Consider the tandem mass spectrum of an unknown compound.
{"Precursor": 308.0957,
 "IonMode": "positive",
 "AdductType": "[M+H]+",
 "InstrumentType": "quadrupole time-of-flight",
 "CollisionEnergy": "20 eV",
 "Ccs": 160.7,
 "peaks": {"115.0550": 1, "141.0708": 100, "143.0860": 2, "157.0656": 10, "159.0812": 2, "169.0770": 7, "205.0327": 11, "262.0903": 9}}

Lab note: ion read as [M+H]+, so M = 308.0957 - 1.0073 = 307.0884 Da.
Mass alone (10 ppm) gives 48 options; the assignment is C15H17NO4S, error +1.9 ppm, RDBE 8.
Interpretation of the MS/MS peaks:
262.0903 C14H16NO2S+, loss of formic acid (or H2O + CO) (CH2O2)
205.0327 C11H9O2S+, loss of C4H9NO2
141.0708 C11H9+, loss of C4H9NO4S
Formula C15H17NO4S - structure Cc1ccc2ccccc2c1S(=O)(=O)N(C)C(C)C(=O)O.
